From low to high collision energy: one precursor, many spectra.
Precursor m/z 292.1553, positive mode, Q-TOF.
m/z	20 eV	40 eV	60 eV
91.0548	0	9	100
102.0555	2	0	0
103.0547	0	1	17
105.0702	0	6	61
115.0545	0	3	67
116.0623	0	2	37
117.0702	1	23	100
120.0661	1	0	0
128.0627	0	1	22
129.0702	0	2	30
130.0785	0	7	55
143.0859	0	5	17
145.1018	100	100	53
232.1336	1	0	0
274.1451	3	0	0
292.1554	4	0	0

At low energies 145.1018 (C11H13+) dominates the spectrum; 117.0702 (C9H9+) does so at high energies.
Adduct: [M+H]+
Fragments: 145.1018 C11H13+, 143.0859 C11H11+, 130.0785 C10H10+, 129.0702 C10H9+, 128.0627 C10H8+, 117.0702 C9H9+, 116.0623 C9H8+, 115.0545 C9H7+
Formula: C16H21NO4
Name: methyl (2S)-3-hydroxy-2-[(2-methyl-1,2,3,4-tetrahydronaphthalen-2-yl)formamido]propanoate
Smiles: O=C(OC)C(CO)NC(=O)C1(C)CCc2ccccc2C1
